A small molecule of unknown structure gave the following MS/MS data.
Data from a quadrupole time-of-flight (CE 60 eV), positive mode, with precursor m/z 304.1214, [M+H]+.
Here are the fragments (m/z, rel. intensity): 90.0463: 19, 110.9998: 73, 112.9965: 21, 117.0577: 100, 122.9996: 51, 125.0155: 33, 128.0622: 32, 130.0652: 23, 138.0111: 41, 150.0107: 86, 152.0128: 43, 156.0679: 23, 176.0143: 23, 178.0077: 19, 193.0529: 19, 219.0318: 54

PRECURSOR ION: C16H19ClN3O+
FRAGMENTS: 219.0318 C11H8ClN2O+; 193.0529 C10H10ClN2+; 156.0679 C10H8N2+; 125.0155 C7H6Cl+; 110.9998 C6H4Cl+
DIAGNOSTIC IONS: 125.0155 = chlorobenzyl
FORMULA: C16H18ClN3O
GROUPS: amide; benzene ring; pyrazole; aryl chloride
SMILES: Cc1nn(-c2ccc(Cl)cc2)cc1C(=O)NC1CCCC1
